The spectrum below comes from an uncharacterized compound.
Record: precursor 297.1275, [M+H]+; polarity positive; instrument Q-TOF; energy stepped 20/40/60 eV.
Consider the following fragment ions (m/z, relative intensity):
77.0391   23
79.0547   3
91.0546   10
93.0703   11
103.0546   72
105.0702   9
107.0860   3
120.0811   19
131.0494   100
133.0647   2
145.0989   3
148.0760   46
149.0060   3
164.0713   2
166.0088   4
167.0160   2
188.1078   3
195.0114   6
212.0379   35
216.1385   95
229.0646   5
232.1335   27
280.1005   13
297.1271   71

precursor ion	C14H21N2O3S+
fragments	216.1385 C14H18NO+, 212.0379 C9H10NO3S+, 148.0760 C9H10NO+, 131.0494 C9H7O+, 103.0546 C8H7+
formula	C14H20N2O3S
rdbe	6
groups	amide; sulfonamide; benzene ring
smiles	C1CCC1CNC(=O)c1cc(S(N)(=O)=O)c(C)cc1C
